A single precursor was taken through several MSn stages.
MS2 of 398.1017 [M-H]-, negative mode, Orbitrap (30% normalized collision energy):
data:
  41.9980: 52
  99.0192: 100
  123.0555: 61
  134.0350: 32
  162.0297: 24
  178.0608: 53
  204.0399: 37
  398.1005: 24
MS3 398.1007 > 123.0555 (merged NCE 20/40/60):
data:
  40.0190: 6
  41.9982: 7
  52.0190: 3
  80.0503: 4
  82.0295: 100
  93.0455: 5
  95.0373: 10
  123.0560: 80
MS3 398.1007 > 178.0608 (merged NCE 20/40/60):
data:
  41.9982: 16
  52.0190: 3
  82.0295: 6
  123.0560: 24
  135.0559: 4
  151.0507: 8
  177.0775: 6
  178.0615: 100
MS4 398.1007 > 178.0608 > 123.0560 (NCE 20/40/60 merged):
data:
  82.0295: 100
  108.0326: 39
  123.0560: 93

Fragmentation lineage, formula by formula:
C19H17ClN5O3- -(C11H9ClN2O)-> C8H8N3O2- -(C2HNO)-> C6H7N2O-
Write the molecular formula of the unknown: C19H18ClN5O3. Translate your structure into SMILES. n1(CC(=O)NCCc2c[nH]c3ccc(Cl)cc23)nc(C)c2c(C)onc2c1=O. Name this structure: N-[2-(5-CHLORO-1H-INDOL-3-YL)ETHYL]-2-{3,4-DIMETHYL-7-OXO-6H,7H-[1,2]OXAZOLO[3,4-D]PYRIDAZIN-6-YL}ACETAMIDE.
